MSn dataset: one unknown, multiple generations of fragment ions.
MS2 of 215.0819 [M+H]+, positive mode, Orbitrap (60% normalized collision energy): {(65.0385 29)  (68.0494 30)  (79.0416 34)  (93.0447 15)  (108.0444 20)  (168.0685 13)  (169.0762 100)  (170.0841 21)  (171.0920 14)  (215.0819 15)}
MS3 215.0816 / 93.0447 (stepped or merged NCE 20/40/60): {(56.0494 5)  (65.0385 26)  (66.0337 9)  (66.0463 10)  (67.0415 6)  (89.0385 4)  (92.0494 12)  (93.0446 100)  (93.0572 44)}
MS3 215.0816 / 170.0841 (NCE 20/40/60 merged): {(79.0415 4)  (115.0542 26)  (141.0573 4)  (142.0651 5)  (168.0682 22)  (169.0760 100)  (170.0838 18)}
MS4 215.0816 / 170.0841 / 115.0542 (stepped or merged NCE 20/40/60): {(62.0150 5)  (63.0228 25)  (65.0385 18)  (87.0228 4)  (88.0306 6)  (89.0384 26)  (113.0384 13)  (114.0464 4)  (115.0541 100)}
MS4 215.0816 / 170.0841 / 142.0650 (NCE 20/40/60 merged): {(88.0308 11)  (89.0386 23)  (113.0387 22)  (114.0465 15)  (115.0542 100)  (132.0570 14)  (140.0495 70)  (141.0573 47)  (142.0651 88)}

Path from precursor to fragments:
C12H11N2O2+, minus C7H6O2 gives C5H5N2+
C12H11N2O2+, minus CHO2 gives C11H10N2+, minus CH2N gives C10H8N+
Formula	C12H10N2O2
Smiles	O=C(O)c1ccc(Nc2cccnc2)cc1
